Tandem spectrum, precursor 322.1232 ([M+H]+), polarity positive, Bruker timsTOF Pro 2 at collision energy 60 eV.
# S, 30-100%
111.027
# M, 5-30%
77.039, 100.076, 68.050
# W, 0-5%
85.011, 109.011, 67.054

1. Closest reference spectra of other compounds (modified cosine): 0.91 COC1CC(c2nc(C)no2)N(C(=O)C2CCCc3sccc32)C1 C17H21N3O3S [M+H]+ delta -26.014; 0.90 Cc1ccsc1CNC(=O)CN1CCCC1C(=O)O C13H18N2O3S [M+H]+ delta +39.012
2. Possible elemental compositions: C15H19N3O3S (+3.8 ppm), C13H21FNO5P (+5.6 ppm), C14H18F3NO4 (-8.9 ppm), C7H18ClF2N7O3 (+9.8 ppm); 53 CHNOPSFCl formulas within 10 ppm
3. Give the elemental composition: C15H19N3O3S
4. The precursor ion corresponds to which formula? C15H20N3O3S+
5. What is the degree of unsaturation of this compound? 8
6. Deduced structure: COC1CC(c2nc(C)no2)N(C(=O)C(C)c2ccsc2)C1
7. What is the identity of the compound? 1-[(2R,4R)-4-methoxy-2-(3-methyl-1,2,4-oxadiazol-5-yl)pyrrolidin-1-yl]-2-(thiophen-3-yl)propan-1-one
